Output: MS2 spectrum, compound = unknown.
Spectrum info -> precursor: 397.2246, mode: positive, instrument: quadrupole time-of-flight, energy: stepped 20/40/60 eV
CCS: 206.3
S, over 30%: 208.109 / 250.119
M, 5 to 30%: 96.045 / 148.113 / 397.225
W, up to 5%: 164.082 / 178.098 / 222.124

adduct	[M+H]+
formula	C22H28N4O3
smiles	Cc1cccc2c1CCN(C(=O)CCc1c(C)nc(N3CCOCC3)[nH]c1=O)C2
